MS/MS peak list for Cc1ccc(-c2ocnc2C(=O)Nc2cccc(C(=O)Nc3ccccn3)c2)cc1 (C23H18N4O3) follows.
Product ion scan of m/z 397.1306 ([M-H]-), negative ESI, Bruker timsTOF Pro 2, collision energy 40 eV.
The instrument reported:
118.030 [132][C7H4NO-]  119.025 [125][C6H3N2O-]  130.066 [1000][C9H8N-]  158.061 [649][C10H8NO-]  195.057 [43][C12H7N2O-]  201.068 [89][C11H9N2O2-]  238.063 [961][C13H8N3O2-]  397.132 [87][C23H17N4O3-]
CCS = 204.8
